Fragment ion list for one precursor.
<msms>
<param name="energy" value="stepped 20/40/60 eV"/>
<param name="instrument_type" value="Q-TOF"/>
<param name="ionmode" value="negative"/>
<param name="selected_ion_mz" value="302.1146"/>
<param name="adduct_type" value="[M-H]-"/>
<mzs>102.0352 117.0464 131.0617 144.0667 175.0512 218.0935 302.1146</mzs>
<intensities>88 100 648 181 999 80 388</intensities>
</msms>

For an [M-H]- ion, the uncharged species has mass 302.1146 + 1.0073 = 303.1219 Da.
36 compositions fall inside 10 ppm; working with C15H17N3O4 (-0.1 ppm; RDBE 9).
Can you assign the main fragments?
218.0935 C11H12N3O2-, loss of C4H4O2
144.0667 C6H10NO3-, loss of C9H6N2O
131.0617 C8H7N2-, loss of C7H9NO4
117.0464 C7H5N2-, loss of C8H11NO4
102.0352 C7H4N-, loss of C8H12N2O4
Fragment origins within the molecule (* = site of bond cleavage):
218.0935 *OCCN(*)C(=O)Cn1ncc2ccccc21
144.0667 *N1CCOC(CC(=O)O)C1
131.0617 *Cn1ncc2ccccc21
117.0464 *n1ncc2ccccc21
The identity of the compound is O=C(O)CC1CN(C(=O)Cn2ncc3ccccc32)CCO1, formula C15H17N3O4.
Alternative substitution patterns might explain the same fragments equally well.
